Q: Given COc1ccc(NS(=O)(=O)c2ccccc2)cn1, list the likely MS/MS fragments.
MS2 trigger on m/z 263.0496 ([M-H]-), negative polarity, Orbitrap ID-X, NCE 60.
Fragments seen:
> 30 %: 141.0011
5–30 %: 93.0341	63.9620
